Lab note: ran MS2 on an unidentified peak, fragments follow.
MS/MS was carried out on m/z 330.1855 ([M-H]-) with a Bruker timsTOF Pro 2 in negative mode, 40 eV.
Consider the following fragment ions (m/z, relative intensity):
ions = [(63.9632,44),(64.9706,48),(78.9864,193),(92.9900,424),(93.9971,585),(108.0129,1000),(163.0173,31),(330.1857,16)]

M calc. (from [M-H]-): 330.1855 + 1.0073 = 331.1928 Da
Accurate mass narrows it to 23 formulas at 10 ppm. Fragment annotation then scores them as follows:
C15H29N3O3S -0.6 ppm, 100%
C13H23F2N7O -1.3 ppm, 68%
C16H30NO4P +4.6 ppm, 88%
C11H28F2N5O2P -6.3 ppm, 76%
C9H27FN7O3P +9.3 ppm, 76%
The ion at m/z 78.9864 discriminates the candidates: C15H29N3O3S gives CH3O2S-, while C16H30NO4P offers no subformula.
C15H29N3O3S was retained as the molecular formula: -0.6 ppm, RDBE 3, best fragment agreement.
Fragment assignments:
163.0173 C4H7N2O3S-, loss of C11H21N
108.0129 C2H6NO2S-, loss of C13H22N2O
93.9971 CH4NO2S-, loss of C14H24N2O
92.9900 CH3NO2S-, loss of C14H25N2O
78.9864 CH3O2S-, loss of C14H25N3O
64.9706 HO2S-, loss of C15H27N3O
63.9632 O2S-, loss of C15H28N3O
Likely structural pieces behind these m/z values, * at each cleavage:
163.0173 *C(=O)NCCS(=O)(=O)NC
108.0129 *CS(=O)(=O)NC
93.9971 *S(=O)(=O)NC
92.9900 *S(=O)(=O)NC
Answer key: N-[2-(methylsulfamoyl)ethyl]-9-azaspiro[5.6]dodecane-9-carboxamide (C15H29N3O3S); SMILES CNS(=O)(=O)CCNC(=O)N1CCCC2(CCCCC2)CC1
